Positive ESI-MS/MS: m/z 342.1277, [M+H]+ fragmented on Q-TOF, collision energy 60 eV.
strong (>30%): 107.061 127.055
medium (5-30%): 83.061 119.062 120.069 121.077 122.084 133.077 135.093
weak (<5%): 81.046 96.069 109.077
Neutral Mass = 341.1198
Precursor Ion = C18H20N3O2S+
Formula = C18H19N3O2S
Groups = sulfonamide; benzene ring; pyrrolidine; imidazole
Smiles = c1c(S(=O)(=O)N2CCCC2c2nccn2C)ccc2ccccc12
